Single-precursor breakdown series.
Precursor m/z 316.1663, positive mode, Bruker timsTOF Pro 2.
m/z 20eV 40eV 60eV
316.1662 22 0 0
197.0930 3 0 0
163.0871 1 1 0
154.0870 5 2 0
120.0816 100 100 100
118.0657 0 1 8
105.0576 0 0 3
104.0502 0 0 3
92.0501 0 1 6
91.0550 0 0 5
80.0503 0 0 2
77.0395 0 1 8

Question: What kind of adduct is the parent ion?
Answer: [M+H]+
Question: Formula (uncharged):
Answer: C17H21N3O3
Question: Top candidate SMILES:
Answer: Cc1cnccc1CCNC(=O)N1CCOC(c2ccco2)C1
